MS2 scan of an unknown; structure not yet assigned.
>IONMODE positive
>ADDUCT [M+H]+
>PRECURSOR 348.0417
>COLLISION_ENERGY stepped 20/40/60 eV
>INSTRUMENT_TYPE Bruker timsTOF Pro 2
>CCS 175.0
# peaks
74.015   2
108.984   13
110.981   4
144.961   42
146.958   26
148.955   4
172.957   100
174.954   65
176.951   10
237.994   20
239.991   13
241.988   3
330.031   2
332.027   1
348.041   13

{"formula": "C15H11Cl2N5O", "smiles": "Cc1ccc(-n2nccc2NC(=O)c2cc(Cl)ccc2Cl)nn1"}
